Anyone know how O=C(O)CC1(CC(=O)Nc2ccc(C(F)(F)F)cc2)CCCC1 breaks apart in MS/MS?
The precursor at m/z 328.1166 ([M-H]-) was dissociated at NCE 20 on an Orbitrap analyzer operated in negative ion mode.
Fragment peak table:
m/z = 160.0379 167.0712 284.1270 328.1168
int = 15 8 10 100
